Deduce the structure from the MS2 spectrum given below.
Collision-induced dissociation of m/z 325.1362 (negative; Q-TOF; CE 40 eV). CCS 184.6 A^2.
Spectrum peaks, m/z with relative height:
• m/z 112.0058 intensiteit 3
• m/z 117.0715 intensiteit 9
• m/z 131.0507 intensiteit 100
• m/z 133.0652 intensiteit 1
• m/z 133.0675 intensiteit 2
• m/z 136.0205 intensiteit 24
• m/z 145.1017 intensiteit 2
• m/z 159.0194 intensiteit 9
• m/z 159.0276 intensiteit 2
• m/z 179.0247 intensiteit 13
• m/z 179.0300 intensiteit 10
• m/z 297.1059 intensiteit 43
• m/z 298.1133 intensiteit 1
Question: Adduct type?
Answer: [M-H]-
Question: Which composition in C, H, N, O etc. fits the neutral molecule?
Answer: C19H19FN2O2
Question: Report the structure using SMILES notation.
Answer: Cc1cccc(C2(C(=O)Nc3ccc(F)c(C(N)=O)c3)CCC2)c1
